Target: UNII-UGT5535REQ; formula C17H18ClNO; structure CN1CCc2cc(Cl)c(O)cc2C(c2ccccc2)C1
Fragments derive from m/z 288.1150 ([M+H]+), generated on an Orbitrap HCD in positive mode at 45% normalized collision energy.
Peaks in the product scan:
44.0495 (464)(C2H6N+) 58.0651 (46)(C3H8N+) 91.0541 (1000)(C7H7+) 105.0698 (163)(C8H9+) 115.0542 (30)(C9H7+) 129.0699 (76)(C10H9+) 134.0964 (48)(C9H12N+) 141.0102 (108)(C7H6ClO+) 143.0492 (33)(C10H7O+) 144.0570 (81) 155.0258 (154)(C8H8ClO+) 179.0260 (179)(C10H8ClO+) 196.0526 (72)(C10H11ClNO+) 221.0966 (27)(C16H13O+) 222.1042 (91) 288.1155 (75)(C17H19ClNO+)
